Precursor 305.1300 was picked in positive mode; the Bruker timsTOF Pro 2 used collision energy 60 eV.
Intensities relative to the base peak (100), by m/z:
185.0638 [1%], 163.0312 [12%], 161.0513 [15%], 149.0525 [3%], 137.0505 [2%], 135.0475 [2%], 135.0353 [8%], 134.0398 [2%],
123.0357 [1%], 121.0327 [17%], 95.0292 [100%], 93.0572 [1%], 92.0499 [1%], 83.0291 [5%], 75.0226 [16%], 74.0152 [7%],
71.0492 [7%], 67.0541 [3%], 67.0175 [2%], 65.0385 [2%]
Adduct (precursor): [M+H]+
Molecular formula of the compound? C16H17FN2O3
Putative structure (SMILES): CCOC(=O)C1(Cc2nc(-c3cccc(F)c3)no2)CCC1
Give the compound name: ethyl 1-{[3-(3-fluorophenyl)-1,2,4-oxadiazol-5-yl]methyl}cyclobutane-1-carboxylate
